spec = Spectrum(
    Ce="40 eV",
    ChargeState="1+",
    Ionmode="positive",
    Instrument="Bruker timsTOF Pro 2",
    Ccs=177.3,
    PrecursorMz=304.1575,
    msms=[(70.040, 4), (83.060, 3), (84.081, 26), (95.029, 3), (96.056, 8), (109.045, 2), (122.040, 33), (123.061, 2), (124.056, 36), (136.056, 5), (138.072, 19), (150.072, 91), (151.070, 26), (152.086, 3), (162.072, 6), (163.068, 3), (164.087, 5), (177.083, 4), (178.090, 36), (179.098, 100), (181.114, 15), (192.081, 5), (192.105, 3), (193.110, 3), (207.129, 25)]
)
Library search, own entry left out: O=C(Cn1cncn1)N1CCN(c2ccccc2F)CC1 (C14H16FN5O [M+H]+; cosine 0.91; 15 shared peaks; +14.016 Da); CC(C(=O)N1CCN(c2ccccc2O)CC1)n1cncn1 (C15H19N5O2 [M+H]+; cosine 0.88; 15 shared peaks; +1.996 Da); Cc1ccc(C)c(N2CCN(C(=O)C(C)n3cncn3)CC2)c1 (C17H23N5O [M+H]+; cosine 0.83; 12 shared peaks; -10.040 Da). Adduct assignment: [M+H]+. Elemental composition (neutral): C15H18FN5O. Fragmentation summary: 207.129 C12H16FN2+; 179.098 C10H12FN2+; 178.090 C10H11FN2+; 150.072 C9H9FN+; 138.072 C8H9FN+; 124.056 C7H7FN+; 122.040 C7H5FN+; 84.081 C5H10N+. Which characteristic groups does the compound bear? amide; aniline nitrogen; benzene ring; piperazine; aryl fluoride. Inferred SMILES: CC(C(=O)N1CCN(c2ccc(F)cc2)CC1)n1cncn1.
